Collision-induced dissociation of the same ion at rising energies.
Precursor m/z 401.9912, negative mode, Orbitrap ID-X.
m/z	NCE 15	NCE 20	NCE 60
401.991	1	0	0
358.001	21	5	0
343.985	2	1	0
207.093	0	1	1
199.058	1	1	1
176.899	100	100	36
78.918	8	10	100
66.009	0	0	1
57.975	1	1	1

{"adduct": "[M-H]-", "fragments": "358.001 C16H13BrN3S-, 78.918 Br-", "formula": "C17H14BrN3O2S", "smiles": "O=C(O)CSc1nnc(Br)n1-c1ccc(C2CC2)c2ccccc12", "name": "Lesinurad"}
